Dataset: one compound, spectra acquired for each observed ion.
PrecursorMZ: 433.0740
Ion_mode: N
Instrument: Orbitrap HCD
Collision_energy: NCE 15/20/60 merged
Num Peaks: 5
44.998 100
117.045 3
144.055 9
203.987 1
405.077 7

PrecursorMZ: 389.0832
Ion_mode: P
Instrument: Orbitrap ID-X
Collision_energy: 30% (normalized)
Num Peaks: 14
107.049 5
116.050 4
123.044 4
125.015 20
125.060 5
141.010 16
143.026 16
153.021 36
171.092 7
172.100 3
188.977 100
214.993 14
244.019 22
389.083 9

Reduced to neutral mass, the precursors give 388.0758 from 433.0740 as [M+HCOO]-; 388.0759 from 389.0832 as [M+H]+.
formula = C18H17ClN4O2S
smiles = n1nn(C2CN(S(=O)(=O)c3cc(Cl)ccc3C)C2)cc1-c1ccccc1
